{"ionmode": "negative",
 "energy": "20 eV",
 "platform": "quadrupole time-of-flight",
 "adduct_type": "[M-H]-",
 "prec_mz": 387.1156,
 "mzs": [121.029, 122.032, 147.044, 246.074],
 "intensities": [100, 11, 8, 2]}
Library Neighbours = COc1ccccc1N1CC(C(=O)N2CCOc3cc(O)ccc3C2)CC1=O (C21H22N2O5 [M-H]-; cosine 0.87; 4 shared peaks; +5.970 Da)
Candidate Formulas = C20H18F2N2O4 (-1.5 ppm), C20H22Cl2N4 (+1.9 ppm), C12H25N2O10P (-4.7 ppm); 148 CHNOPSFCl formulas within 10 ppm
Formula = C20H18F2N2O4
Smiles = O=C(C1CC(=O)N(c2c(F)cccc2F)C1)N1CCOc2cc(O)ccc2C1
Name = 1-(2,6-difluorophenyl)-4-(8-hydroxy-2,3,4,5-tetrahydro-1,4-benzoxazepine-4-carbonyl)pyrrolidin-2-one
